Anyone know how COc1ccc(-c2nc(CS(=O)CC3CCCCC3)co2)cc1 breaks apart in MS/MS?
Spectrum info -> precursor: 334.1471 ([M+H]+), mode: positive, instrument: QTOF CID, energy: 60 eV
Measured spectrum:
high | 90.047 118.042 133.065 134.060
mid | 77.039 79.054 89.039 103.055 105.070 117.058 145.052 160.076
low | 92.026 102.047 107.049 130.065 135.045 189.079
CCS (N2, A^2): 183.9
